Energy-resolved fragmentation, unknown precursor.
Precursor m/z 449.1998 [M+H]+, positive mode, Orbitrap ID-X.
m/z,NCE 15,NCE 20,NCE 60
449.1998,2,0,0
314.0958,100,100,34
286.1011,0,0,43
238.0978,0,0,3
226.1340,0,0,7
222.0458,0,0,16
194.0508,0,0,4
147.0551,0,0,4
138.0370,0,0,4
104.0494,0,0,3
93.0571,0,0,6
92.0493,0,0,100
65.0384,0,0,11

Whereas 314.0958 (C16H16N3O2S+) is the most intense fragment under gentle conditions, 92.0493 (C6H6N+) prevails under harsh ones.
Fragment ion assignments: 314.0958 C16H16N3O2S+; 286.1011 C15H16N3OS+; 222.0458 C10H10N2O2S+; 92.0493 C6H6N+
Deduce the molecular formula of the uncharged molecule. C25H28N4O2S
SMILES: Cc1cc(C)c(NC(=O)CSc2nc(=O)n(Cc3ccncc3)c3c2CCCC3)c(C)c1
